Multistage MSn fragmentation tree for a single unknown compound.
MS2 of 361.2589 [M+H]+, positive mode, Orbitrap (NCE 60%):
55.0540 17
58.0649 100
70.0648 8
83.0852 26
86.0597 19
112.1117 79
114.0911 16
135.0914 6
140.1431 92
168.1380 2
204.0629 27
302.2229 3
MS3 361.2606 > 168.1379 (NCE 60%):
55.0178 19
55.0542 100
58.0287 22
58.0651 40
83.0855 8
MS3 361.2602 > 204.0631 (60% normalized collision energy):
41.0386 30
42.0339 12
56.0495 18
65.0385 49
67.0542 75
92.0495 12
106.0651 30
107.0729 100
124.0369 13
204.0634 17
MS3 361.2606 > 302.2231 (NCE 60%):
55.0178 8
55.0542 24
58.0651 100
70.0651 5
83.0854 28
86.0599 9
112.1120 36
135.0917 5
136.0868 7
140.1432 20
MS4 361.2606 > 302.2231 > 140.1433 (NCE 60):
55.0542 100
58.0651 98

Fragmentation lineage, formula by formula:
C20H33N4O2+ -(C10H15N3O)-> C10H18NO+
C20H33N4O2+ -(C2H5NO)-> C18H28N3O+ -(C9H10N2O)-> C9H18N+
- State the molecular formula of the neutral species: C20H32N4O2
- Best-matching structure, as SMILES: CC(C(=O)N(C)C1CCCCC1)n1cnc2c1CCNC21CCOCC1
